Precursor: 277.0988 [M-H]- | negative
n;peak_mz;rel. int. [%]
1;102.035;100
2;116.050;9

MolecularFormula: C17H14N2O2
Which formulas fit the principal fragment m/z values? 116.050 C8H6N-; 102.035 C7H4N-
Proposed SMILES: N#Cc1ccc(C(=O)NC2(c3ccccc3)COC2)cc1
Instrument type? Bruker timsTOF Pro 2
Energy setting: 60 eV
CCS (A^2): 177.7
